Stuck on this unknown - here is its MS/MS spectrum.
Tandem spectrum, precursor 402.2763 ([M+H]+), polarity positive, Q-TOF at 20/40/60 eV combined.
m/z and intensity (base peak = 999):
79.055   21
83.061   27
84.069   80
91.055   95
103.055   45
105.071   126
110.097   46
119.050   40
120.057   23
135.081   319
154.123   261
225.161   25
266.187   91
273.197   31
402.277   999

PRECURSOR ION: C23H36N3O3+
FRAGMENTS: 266.187 C14H24N3O2+; 154.123 C9H16NO+; 135.081 C9H11O+; 105.071 C8H9+; 91.055 C7H7+
DIAGNOSTIC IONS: 91.055 = benzyl/tropylium
FORMULA: C23H35N3O3
GROUPS: lactam, methoxy, tertiary amine, benzene ring, piperazine
SMILES: COCc1ccc(CN2CCN(C3CCCN(C4CCOCC4)C3=O)CC2)cc1
